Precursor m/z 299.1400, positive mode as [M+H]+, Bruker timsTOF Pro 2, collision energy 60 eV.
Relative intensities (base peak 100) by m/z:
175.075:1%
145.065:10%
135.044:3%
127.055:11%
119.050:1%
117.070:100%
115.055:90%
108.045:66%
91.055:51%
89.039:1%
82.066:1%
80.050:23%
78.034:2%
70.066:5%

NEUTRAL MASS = 298.1317
PRECURSOR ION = C17H19N2O3+
DIAGNOSTIC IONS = 91.055 = benzyl/tropylium; 70.066 = pyrrolinium (proline/pyrrolidine immonium)
FORMULA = C17H18N2O3
SMILES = Cc1cc[nH]c1C(=O)N1CCCC1c1ccc2c(c1)OCO2
NAME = 2-[2-(1,3-dioxaindan-5-yl)pyrrolidine-1-carbonyl]-3-methyl-1H-pyrrole
